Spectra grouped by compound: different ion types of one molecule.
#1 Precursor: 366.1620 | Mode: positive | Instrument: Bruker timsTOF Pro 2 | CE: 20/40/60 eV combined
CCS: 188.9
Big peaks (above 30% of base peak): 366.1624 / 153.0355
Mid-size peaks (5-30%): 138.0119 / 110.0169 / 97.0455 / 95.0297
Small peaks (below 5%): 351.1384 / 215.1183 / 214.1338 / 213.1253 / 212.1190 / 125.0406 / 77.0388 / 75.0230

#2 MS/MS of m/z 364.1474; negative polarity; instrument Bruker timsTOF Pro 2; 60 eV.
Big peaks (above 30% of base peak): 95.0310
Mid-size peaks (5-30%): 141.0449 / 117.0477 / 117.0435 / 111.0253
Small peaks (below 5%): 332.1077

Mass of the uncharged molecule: 365.1547 from 366.1620 as [M+H]+; 365.1547 from 364.1474 as [M-H]-.
FORMULA: C21H20FN3O2
FRAGMENTS: from the [M-H]- precursor, 111.0253 C6H4FO-, 95.0310 C6H4F-
NAME: N-(3-cyclopropyl-4-methyl-1-phenyl-1H-pyrazol-5-yl)-5-fluoro-2-methoxybenzamide
SMILES: COc1ccc(F)cc1C(=O)Nc1c(C)c(C2CC2)nn1-c1ccccc1
